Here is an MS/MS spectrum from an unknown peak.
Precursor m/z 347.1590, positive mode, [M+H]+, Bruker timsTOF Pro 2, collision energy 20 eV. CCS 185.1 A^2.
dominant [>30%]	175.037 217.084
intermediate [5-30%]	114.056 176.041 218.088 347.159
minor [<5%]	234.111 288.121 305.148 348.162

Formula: C16H21F3N2O3
Smiles: CC(=O)NCCC(=O)NCc1ccc(OC(C)C)cc1C(F)(F)F
